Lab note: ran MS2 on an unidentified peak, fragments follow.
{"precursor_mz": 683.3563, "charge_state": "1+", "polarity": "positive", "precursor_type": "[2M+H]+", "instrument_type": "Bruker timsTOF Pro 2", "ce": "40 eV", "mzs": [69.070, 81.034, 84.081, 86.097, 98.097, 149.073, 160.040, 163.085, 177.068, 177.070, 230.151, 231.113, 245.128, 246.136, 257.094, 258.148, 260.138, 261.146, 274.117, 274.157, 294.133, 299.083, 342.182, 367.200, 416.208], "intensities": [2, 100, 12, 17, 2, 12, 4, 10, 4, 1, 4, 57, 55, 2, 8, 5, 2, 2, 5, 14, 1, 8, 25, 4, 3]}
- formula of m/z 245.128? C14H17N2O2+
- Which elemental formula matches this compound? C19H23N3O3
- Structure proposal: C1(NC(=O)NCc2cccc(C(=O)NCc3ccco3)c2)CC(C)C1
- Assigned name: N-[(furan-2-yl)methyl]-3-({[(3-methylcyclobutyl)carbamoyl]amino}methyl)benzamide
